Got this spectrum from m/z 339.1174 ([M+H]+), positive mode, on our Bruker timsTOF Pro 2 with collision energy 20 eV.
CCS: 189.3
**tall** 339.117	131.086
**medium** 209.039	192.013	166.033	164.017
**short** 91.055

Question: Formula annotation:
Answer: C19H18N2O2S
Question: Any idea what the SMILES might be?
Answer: O=C(Cc1coc(-c2cccs2)n1)NC1CC(c2ccccc2)C1
